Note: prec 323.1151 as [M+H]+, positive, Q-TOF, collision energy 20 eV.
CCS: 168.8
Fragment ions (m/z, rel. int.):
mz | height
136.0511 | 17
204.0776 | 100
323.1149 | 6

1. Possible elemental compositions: C17H14N4O3 (+3.8 ppm), C12H14F4N4O2 (+7.9 ppm), C12H23ClN4S2 (+7.9 ppm), C14H20F2O4S (+8.7 ppm), C9H21F3N4OS2 (-9.5 ppm); 60 CHNOPSFCl formulas within 10 ppm
2. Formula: C17H14N4O3
3. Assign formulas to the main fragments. 204.0776 C10H10N3O2+
4. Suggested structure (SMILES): Cn1ccc(NC(=O)c2occc2COc2cccc(C#N)c2)n1
